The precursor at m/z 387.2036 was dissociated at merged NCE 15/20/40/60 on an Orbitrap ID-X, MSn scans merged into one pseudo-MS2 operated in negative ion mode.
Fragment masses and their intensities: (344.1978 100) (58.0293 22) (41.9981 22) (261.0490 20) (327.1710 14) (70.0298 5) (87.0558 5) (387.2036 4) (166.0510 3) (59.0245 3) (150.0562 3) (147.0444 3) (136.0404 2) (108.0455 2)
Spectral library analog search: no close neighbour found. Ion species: [M-H]-. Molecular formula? C20H28N4O4. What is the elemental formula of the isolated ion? C20H27N4O4-. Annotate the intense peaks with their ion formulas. 344.1978 C19H26N3O3-; 327.1710 C19H23N2O3-; 150.0562 C8H8NO2-; 87.0558 C3H7N2O-; 70.0298 C3H4NO-; 59.0245 CH3N2O-; 58.0293 C2H4NO-; 41.9981 CNO-. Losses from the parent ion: CHNO (isocyanic acid) to 344.1978. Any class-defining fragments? 41.9981 = cyanate. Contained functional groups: amide, methoxy, urea, benzene ring, pyrrolidine. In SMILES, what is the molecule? COc1cc(C)ccc1C(=O)N1CCC2(NC(=O)CCNC(N)=O)CCCC12.
